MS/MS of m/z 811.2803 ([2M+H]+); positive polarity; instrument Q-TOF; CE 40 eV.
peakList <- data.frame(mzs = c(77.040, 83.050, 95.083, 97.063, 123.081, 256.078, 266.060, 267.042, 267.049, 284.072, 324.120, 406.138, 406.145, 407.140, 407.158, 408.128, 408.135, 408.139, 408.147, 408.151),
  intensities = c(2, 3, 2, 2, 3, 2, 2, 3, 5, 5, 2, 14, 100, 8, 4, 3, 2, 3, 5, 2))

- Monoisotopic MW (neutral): 405.1358
- Give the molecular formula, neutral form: C19H23N3O5S
- Deduced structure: C#CC(NC(=O)c1cccc(S(=O)(=O)N2CCNC(=O)C2)c1)C1CCOCC1
- Name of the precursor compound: N-[1-(oxan-4-yl)prop-2-yn-1-yl]-3-[(3-oxopiperazin-1-yl)sulfonyl]benzamide
